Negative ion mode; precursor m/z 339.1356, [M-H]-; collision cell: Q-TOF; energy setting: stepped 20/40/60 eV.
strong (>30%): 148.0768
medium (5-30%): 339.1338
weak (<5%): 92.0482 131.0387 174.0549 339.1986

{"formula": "C19H20N2O4", "smiles": "COC(=O)c1ccc(C)c(NC(=O)Cc2ccc(NC(C)=O)cc2)c1"}
